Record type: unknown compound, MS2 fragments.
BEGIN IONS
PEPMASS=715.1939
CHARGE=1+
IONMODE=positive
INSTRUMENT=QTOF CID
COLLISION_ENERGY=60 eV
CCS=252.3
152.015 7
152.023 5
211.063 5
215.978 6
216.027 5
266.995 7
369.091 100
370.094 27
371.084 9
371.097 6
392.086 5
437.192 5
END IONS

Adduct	[2M+Na]+
Neutral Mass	346.1021
Precursor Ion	C28H44N4NaO8S4+
Fragments	152.015 C5H7NNaOS+
Formula	C14H22N2O4S2
Rdbe	5
Groups	ester; methoxy; sulfonamide; thioether; pyridine
Smiles	C(C)(C)N(C(C)C)S(=O)(=O)c1ccc(SCC(=O)OC)nc1
